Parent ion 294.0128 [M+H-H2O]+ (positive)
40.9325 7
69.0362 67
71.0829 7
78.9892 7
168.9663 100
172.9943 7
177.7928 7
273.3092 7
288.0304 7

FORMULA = C13H14BrNO3
FRAGMENTS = 168.9663 C7H6Br+
SMILES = O=C(O)CN(Cc1cccc(Br)c1)C(=O)C1CC1
NAME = 2-{N-[(3-bromophenyl)methyl]-1-cyclopropylformamido}acetic acid
INSTRUMENT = Bruker timsTOF Pro 2
COLLISION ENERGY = 40 eV
CCS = 160.5
